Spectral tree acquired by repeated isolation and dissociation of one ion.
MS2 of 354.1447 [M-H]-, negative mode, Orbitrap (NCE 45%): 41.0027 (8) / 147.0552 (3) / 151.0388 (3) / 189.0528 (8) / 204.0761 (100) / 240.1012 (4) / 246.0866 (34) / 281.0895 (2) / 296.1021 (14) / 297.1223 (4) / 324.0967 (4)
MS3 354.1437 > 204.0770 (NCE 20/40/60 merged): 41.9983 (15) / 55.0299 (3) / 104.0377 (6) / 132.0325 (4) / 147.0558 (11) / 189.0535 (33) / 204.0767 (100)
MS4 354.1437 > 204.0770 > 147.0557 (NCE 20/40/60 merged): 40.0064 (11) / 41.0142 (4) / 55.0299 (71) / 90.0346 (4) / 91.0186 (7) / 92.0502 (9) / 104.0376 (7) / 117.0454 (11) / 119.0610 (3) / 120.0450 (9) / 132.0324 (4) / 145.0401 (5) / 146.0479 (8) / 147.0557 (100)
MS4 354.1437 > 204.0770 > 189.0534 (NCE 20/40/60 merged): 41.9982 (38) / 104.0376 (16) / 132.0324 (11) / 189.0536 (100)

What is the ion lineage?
C19H20N3O4- -(C9H10O2)-> C10H10N3O2- -(C2H3NO)-> C8H7N2O-
C19H20N3O4- -(C9H10O2)-> C10H10N3O2- -(CH3)-> C9H7N3O2-
Which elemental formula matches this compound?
C19H21N3O4
Give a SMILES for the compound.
COc1ccc(C2=C(C(C)=O)C(C)Nc3c2c(=O)n(C)c(=O)n3C)cc1
